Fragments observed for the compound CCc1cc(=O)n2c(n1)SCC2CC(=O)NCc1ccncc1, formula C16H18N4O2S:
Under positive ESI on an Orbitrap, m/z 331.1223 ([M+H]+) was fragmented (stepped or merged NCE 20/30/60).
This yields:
[pico 65.0384 intens. 4; pico 92.0493 intens. 78 C6H6N+; pico 136.0755 intens. 37; pico 140.0163 intens. 5 C6H6NOS+; pico 175.0866 intens. 47 C10H11N2O+; pico 195.0586 intens. 22 C9H11N2OS+; pico 223.0536 intens. 100 C10H11N2O2S+; pico 331.1224 intens. 39 C16H19N4O2S+]
